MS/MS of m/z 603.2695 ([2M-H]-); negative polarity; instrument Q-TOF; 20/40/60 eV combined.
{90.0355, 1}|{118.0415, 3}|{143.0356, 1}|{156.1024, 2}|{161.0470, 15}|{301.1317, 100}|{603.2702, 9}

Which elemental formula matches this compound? C15H18N4O3
Which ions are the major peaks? 301.1317 C15H17N4O3-, 161.0470 C7H5N4O-
Molecular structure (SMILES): CC1(NC(=O)c2ccc3[nH]nnc3c2)CCCCC1C(=O)O
